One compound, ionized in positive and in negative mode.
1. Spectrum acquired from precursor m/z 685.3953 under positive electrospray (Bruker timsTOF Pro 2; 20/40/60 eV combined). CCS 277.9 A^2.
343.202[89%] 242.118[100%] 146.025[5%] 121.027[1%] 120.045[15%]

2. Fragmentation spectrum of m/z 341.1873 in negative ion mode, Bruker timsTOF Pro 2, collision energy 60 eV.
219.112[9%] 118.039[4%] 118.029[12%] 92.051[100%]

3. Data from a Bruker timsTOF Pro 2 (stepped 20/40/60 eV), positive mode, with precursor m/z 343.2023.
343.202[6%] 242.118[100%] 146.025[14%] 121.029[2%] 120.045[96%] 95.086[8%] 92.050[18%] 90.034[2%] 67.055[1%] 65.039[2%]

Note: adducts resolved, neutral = 342.1940 from 685.3953 as [2M+H]+, 342.1946 from 341.1873 as [M-H]-, 342.1950 from 343.2023 as [M+H]+.
FORMULA	C20H26N2O3
FRAGMENTS	from the [2M+H]+ precursor, 343.202 C20H27N2O3+; 242.118 C15H16NO2+; 146.025 C8H4NO2+; 120.045 C7H6NO+
SMILES	O=C(CC1=CCCCC1)Nc1ccc(C(=O)NC2CCOCC2)cc1
